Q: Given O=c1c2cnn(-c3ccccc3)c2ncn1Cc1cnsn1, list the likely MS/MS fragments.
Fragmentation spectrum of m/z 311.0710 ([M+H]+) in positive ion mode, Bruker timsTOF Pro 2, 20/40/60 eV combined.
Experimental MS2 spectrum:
above 30% of base peak:
311.072 [C14H11N6OS+]
5-30%:
71.991	99.001 [C3H3N2S+]	186.067
below 5%:
116.050	119.060	131.061	158.072	169.040	212.069 [C11H8N4O+]	252.089
Ion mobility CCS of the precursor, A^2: 171.4
